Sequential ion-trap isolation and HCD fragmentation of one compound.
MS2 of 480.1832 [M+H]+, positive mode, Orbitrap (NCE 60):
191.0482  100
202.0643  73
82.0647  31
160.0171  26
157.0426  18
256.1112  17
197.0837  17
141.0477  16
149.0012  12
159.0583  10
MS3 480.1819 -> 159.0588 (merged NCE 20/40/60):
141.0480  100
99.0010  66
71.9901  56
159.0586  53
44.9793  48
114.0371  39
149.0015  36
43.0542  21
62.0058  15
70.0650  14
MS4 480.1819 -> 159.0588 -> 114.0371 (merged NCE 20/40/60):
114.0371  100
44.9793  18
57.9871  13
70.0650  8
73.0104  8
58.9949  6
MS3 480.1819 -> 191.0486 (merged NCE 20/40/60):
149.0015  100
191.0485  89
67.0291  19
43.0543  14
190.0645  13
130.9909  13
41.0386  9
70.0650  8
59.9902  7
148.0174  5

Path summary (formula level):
C22H31ClN5O3S+ -(C16H20ClN3O2)-> C6H11N2OS+ -(CH3NO)-> C5H8NS+
C22H31ClN5O3S+ -(C16H20ClN3)-> C6H11N2O3S+
FORMULA: C22H30ClN5O3S
NAME: 1-(3-CHLOROPHENYL)-4-(1-{[1-(PROPAN-2-YL)-1H-IMIDAZOL-4-YL]SULFONYL}PIPERIDINE-4-CARBONYL)PIPERAZINE
SMILES: CC(C)n1cnc(S(=O)(=O)N2CCC(C(=O)N3CCN(c4cccc(Cl)c4)CC3)CC2)c1
